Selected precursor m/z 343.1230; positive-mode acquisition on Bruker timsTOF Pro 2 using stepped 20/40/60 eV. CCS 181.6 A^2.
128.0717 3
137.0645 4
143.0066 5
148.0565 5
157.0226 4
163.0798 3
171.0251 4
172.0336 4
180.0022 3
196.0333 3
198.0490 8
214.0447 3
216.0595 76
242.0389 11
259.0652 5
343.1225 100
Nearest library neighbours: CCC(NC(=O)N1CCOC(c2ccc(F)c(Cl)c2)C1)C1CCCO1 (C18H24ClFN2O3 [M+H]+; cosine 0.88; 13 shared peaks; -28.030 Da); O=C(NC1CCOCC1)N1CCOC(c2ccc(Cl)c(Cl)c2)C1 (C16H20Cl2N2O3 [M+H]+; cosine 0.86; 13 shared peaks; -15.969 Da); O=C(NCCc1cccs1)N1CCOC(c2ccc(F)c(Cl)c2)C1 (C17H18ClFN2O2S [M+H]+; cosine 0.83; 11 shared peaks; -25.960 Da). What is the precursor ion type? [M+H]+. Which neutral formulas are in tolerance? C8H18F4N4O6 (-1.5 ppm), C16H20ClFN2O3 (+3.1 ppm), C13H18N4O7 (-5.3 ppm), C12H21F6O2P (-7.6 ppm), C20H20FO2P (-8.1 ppm); 79 CHNOPSFCl formulas within 10 ppm. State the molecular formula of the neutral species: C16H20ClFN2O3. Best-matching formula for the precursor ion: C16H21ClFN2O3+. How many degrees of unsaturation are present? 7. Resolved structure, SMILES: O=C(NCC1CCCO1)N1CCOC(c2ccc(F)c(Cl)c2)C1.
